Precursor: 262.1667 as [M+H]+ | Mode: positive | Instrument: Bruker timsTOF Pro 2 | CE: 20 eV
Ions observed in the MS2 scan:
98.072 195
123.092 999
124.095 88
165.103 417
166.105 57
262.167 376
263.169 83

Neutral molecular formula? C13H19N5O. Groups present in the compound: amide; pyrazole. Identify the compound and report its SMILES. c1(C)nn(C)c(C)c1CCC(=O)Nc1ccn(C)n1.
